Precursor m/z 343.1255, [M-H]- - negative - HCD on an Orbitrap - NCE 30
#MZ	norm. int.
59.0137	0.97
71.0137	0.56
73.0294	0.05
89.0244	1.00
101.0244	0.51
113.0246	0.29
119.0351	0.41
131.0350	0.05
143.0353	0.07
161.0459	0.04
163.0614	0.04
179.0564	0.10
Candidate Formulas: C13H28O6S2 (+0.1 ppm), C11H22F2N4O4S (-0.6 ppm), C22H17FN2O (+0.8 ppm), C12H24O11 (+2.7 ppm), C25H16N2 (+4.1 ppm); 36 CHNOPSFCl formulas within 5 ppm
Formula: C12H24O11
Class: Fatty acyl glycosides
Np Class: Carbohydrates > Saccharides > Disaccharides
Smiles: OCC(O)C(O)C(OC1OC(CO)C(O)C(O)C1O)C(O)CO
Reported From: Helianthus annuus
